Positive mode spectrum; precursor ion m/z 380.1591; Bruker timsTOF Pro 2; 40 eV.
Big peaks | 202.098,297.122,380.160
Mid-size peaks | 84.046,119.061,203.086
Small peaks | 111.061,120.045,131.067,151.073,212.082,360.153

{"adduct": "[M+H]+", "formula": "C19H20F3N3O2", "smiles": "Cc1cc(=O)[nH]c(-c2ccc(NC(=O)C3CCCC(C(F)(F)F)C3)cc2)n1", "name": "N-[4-(4-methyl-6-oxo-1,6-dihydropyrimidin-2-yl)phenyl]-3-(trifluoromethyl)cyclohexane-1-carboxamide"}
